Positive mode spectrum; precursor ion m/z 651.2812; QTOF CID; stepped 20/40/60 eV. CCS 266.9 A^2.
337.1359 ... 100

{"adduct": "[2M+Na]+", "neutral_mass": "314.1453", "formula": "C18H22N2OS", "precursor_ion": "C36H44N4NaO2S2+"}
